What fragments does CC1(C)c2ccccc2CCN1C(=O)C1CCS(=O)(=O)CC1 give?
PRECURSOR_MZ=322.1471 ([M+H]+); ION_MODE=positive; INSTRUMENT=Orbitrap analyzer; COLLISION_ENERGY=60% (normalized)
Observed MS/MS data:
strong (>30%): 133.0323 [C5H9O2S+] 67.0543 [C5H7+]
medium (5-30%): 145.1018 [C11H13+] 117.0703 [C9H9+] 105.0702 [C8H9+] 91.0545 [C7H7+] 69.0700 [C5H9+]
weak (<5%): 161.0274 [C6H9O3S+] 143.0861 [C11H11+] 130.0782 [C10H10+] 65.0387 [C5H5+] 41.0387 [C3H5+]
